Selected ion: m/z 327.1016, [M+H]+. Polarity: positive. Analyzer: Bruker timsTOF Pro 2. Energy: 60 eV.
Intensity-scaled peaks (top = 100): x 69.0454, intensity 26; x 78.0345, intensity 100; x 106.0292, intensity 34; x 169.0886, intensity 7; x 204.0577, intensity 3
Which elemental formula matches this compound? C17H15ClN4O. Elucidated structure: O=C(NCC(c1ccc(Cl)cc1)n1ccnc1)c1ccncc1.
